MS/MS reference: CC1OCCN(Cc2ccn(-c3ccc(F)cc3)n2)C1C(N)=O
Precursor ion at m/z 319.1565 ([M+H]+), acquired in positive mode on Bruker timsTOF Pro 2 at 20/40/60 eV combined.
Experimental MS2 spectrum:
Peak: 319.158, Intensity: 10 = C16H20FN4O2+ / Peak: 274.136, Intensity: 28 = C15H17FN3O+ / Peak: 175.068, Intensity: 100 = C10H8FN2+ / Peak: 148.056, Intensity: 15 / Peak: 135.049, Intensity: 11 / Peak: 134.041, Intensity: 3 / Peak: 122.041, Intensity: 3 / Peak: 95.030, Intensity: 6 = C6H4F+
Ion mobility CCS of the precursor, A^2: 173.1
